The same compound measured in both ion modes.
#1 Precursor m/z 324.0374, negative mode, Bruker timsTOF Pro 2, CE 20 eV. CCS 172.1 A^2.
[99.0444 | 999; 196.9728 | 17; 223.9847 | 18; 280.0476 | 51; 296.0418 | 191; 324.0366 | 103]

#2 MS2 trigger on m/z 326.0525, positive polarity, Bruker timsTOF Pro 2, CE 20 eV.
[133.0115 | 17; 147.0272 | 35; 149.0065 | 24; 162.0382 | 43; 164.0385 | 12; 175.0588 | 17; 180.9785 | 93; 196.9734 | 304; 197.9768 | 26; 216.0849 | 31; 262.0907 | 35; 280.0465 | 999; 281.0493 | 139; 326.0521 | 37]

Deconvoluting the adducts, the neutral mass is 325.0447 from 324.0374 as [M-H]-; 325.0452 from 326.0525 as [M+H]+.
formula: C14H15NO4S2
fragments: from the [M+H]+ precursor, 280.0465 C13H14NO2S2+, 196.9734 C8H5O2S2+, 180.9785 C8H5OS2+
smiles: CC1(C)CN(S(=O)(=O)c2csc3ccccc23)C1C(=O)O
